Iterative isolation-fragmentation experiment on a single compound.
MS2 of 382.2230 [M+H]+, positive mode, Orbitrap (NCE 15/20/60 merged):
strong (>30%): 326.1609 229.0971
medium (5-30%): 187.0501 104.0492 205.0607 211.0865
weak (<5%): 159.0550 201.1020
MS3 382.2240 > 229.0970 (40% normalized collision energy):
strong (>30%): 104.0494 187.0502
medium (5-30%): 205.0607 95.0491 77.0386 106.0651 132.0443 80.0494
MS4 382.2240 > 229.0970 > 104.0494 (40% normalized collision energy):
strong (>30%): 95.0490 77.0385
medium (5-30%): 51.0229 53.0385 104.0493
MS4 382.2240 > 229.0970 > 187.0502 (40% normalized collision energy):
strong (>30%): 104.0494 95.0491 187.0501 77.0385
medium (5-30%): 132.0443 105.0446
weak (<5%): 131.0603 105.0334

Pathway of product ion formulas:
C21H28N5O2+ -(C8H15N3)-> C13H13N2O2+ -(C6H7NO2)-> C7H6N+
C21H28N5O2+ -(C8H15N3)-> C13H13N2O2+ -(C3H6)-> C10H7N2O2+
- Top-ranked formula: C21H27N5O2
- SMILES: CCCOc1cn(-c2ccccc2)nc1C(=O)Nc1cc(C)nn1C(C)(C)C
